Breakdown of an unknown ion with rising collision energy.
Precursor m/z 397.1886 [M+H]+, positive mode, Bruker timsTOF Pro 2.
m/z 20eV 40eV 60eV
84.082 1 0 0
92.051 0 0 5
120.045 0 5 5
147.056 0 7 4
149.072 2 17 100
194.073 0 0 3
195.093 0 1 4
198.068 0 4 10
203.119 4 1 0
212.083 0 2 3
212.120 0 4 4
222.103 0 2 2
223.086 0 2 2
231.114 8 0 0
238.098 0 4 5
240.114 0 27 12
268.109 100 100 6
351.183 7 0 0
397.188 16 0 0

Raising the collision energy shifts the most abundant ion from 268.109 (C15H14N3O2+) to 149.072 (C8H9N2O+).
Q: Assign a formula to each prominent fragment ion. 268.109 C15H14N3O2+, 240.114 C14H14N3O+, 198.068 C11H8N3O+, 149.072 C8H9N2O+
Molecular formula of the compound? C21H24N4O4
Suggested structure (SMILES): C(=O)(c1cccc(NC(=O)c2n[nH]c3c2CCCC3)c1)N1CCCCC1C(=O)O
